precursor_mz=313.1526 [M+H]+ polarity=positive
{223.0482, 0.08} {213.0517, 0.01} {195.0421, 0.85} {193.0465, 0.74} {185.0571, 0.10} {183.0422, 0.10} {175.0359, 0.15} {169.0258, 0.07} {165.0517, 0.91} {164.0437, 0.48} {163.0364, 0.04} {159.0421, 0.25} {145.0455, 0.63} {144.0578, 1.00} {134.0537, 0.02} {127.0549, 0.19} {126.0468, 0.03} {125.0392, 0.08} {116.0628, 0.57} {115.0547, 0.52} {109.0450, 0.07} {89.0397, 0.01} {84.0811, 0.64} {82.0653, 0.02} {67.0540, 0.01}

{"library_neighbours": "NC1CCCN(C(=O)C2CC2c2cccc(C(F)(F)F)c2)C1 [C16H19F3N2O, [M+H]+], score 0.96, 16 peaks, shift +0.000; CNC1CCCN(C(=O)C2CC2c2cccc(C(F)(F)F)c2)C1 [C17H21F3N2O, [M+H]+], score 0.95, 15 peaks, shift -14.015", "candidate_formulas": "C16H19F3N2O (+1.2 ppm), C13H29ClN2S2 (-2.4 ppm), C13H21ClN6O (-3.9 ppm); 36 CHNOPSFCl formulas within 10 ppm", "formula": "C16H19F3N2O", "fragments": "195.0421 C11H6F3+, 193.0465 C11H7F2O+, 144.0578 C10H8O+", "rdbe": "7", "smiles": "NCC1CCCN1C(=O)C1CC1c1cccc(C(F)(F)F)c1", "instrument": "Bruker timsTOF Pro 2", "collision_energy": "60 eV", "ccs": "180.3"}
